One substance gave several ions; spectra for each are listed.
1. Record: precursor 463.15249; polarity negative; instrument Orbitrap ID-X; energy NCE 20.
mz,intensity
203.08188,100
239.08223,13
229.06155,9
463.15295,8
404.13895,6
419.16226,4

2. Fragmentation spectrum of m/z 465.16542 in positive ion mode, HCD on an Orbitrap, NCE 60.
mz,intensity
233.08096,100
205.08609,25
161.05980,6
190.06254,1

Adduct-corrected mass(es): 464.1598 from 463.15249 as [M-H]-; 464.1581 from 465.16542 as [M+H]+.
Question: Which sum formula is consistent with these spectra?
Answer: C25H24N2O7
Question: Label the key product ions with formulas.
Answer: from the [M-H]- precursor, 419.16226 C24H23N2O5-, 404.13895 C23H20N2O5-, 229.06155 C12H9N2O3-
Question: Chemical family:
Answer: Organic acids and derivatives / Carboxylic acids and derivatives
Question: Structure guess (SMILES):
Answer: COc1cc2oc(=O)c(CC(=O)NC(Cc3c[nH]c4ccccc34)C(=O)O)c(C)c2cc1OC
